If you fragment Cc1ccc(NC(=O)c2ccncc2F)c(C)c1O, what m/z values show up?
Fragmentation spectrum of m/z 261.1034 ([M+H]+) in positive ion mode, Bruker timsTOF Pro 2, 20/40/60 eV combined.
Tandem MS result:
strong (>30%): 98.041 [C5H5FN+] 241.098 [C14H13N2O2+] 261.104 [C14H14FN2O2+]
medium (5-30%): 71.029 78.034 [C5H4N+] 97.033 [C5H4FN+] 195.092 197.072 198.078 [C12H10N2O+] 213.103 226.074 [C13H10N2O2+] 243.096
weak (<5%): 91.055 [C7H7+] 96.025 [C5H3FN+] 136.076 [C8H10NO+] 169.077
CCS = 163.4
